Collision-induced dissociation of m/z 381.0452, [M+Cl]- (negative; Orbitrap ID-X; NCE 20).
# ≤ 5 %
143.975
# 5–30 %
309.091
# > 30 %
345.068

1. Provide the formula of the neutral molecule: C14H19ClN2O4S
2. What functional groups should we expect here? amide, sulfonamide, furan, aryl chloride
3. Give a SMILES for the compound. CC(NC(=O)c1cc(S(N)(=O)=O)c(Cl)o1)C1CC2CCC1C2
